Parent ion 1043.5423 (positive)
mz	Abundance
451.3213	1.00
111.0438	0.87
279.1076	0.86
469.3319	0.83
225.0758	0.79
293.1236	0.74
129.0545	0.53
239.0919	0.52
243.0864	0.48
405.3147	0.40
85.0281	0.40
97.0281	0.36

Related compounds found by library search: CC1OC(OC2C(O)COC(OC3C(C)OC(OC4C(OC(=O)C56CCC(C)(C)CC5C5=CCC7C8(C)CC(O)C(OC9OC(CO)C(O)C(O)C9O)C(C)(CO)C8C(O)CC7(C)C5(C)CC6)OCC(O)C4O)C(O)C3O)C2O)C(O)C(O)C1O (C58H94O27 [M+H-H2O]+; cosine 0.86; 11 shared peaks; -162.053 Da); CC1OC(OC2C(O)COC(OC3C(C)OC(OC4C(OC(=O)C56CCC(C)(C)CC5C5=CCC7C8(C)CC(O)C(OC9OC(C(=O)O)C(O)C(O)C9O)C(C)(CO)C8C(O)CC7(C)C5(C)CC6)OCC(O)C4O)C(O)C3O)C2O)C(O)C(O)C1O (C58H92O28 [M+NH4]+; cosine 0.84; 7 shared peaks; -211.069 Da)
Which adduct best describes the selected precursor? [M+H-H2O]+
Best-fit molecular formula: C52H84O22
Precursor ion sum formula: C52H83O21+
What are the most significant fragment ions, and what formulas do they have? 469.3319 C30H45O4+; 451.3213 C30H43O3+; 293.1236 C12H21O8+; 279.1076 C11H19O8+; 111.0438 C6H7O2+
Class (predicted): Lipids and lipid-like molecules > Prenol lipids > Triterpenoids
Q: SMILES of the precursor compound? C1(OC(=O)C23CCC(C)(C)CC2C2=CCC4C5(C)CC(O)C(O)C(C)(CO)C5C(O)CC4(C)C2(C)CC3)OCC(O)C(O)C1OC1OC(C)C(OC2OCC(O)C(OC3OC(C)C(O)C(O)C3O)C2O)C(O)C1O
Instrument: Orbitrap ID-X
Energy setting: 20% (normalized)
